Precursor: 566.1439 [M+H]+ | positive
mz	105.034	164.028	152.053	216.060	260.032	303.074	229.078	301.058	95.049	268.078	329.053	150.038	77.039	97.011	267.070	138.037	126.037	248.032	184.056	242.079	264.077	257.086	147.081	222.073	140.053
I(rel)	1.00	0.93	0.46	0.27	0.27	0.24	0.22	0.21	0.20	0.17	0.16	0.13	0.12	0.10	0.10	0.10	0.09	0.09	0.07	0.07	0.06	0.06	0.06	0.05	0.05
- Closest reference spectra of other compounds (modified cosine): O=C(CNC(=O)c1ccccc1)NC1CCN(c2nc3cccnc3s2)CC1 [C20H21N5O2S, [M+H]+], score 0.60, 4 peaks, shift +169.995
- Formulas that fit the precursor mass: C29H23N7O2S2 (+2.1 ppm), C29H15F4N9 (-3.6 ppm), C18H26ClF5N7O4P (-4.7 ppm); 330 CHNOPSFCl formulas within 5 ppm
- Formula: C29H23N7O2S2
- PRECURSOR_FORMULA: C29H24N7O2S2+
- Connectivity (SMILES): c1(N2CCC(c3nc(C(=O)Nc4nc5ccc(C(=O)c6ccccc6)cc5[nH]4)cs3)CC2)ncnc2ccsc12
- MS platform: Orbitrap ID-X
- Energy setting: NCE 60%
